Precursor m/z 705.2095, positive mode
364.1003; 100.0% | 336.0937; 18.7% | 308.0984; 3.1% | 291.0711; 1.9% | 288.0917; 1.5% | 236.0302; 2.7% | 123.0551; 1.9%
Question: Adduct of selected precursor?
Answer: [2M+Na]+
Question: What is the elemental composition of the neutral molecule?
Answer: C14H14F3N5O2
Question: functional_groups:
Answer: amide, benzene ring, trifluoromethyl
Question: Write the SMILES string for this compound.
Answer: n1(-c2ccccc2C(F)(F)F)cc(C(=O)NCCCC(N)=O)nn1
Question: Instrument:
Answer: Bruker timsTOF Pro 2
Question: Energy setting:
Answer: 40 eV
Question: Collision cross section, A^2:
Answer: 250.5
